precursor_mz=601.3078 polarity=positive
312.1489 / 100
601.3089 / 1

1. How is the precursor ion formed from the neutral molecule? [2M+Na]+
2. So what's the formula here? C16H20FN3O
3. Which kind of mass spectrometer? Bruker timsTOF Pro 2
4. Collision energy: stepped 20/40/60 eV
5. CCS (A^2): 244.7
